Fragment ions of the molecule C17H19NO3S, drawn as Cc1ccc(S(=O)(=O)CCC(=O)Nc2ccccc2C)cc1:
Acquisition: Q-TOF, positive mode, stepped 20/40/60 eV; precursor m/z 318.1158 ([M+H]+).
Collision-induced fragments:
[139.022, 100%];[162.092, 15%];[91.054, 13%];[108.081, 11%];[111.026, 10%];[211.043, 9%];[77.039, 7%];[141.018, 6%];[144.081, 5%];[198.066, 4%];[170.072, 3%];[67.054, 3%]
